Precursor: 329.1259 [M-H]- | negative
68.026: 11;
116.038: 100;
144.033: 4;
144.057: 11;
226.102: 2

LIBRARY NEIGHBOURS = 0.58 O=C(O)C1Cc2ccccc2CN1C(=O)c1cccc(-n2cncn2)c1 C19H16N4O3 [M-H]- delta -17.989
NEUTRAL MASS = 330.1328
CANDIDATE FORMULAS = C16H18N4O4 (+1.1 ppm), C11H18F4N4O3 (+5.1 ppm), C11H24FN2O6P (-7.3 ppm); 58 CHNOPSFCl formulas within 10 ppm
FORMULA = C16H18N4O4
SMILES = COCC1(C(=O)O)CCCN1C(=O)c1ccc(-n2cnnc2)cc1
INSTRUMENT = Bruker timsTOF Pro 2
COLLISION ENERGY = 60 eV
CCS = 179.0
